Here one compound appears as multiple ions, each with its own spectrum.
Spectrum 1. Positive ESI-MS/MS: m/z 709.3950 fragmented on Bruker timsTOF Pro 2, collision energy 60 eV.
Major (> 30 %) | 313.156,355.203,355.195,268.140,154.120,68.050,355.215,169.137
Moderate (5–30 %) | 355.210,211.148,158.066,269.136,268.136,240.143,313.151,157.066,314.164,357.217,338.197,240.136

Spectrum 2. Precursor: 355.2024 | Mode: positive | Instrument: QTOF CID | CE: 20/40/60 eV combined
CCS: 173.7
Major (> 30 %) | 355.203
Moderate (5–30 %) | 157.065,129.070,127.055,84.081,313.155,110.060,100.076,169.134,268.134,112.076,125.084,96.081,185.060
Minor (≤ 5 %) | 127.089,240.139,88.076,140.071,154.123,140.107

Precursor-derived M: 354.1939 from 709.3950 as [2M+H]+, 354.1951 from 355.2024 as [M+H]+.
Q: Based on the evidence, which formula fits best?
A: C21H26N2O3
Q: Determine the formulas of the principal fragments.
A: from the [M+H]+ precursor, 313.155 C18H21N2O3+, 157.065 C11H9O+, 129.070 C10H9+, 127.055 C10H7+, 84.081 C5H10N+
Q: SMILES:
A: CC1CN(C(=O)COc2ccc3ccccc3c2)CC1N1CCOCC1
